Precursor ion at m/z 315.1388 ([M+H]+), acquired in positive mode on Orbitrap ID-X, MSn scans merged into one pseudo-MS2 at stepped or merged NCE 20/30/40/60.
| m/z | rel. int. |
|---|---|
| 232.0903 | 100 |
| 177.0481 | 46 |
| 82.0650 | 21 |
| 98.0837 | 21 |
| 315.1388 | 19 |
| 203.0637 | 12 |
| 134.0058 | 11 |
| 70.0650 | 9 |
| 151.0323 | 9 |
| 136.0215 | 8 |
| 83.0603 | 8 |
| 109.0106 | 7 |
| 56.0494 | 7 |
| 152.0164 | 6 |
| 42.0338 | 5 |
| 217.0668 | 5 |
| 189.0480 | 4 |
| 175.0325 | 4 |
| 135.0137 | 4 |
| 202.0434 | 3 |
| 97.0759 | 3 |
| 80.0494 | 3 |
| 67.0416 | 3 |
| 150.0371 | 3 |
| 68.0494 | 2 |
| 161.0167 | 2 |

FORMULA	C15H18N6S
SMILES	Cn1ncnc1CN1CCN(c2nsc3ccccc23)CC1
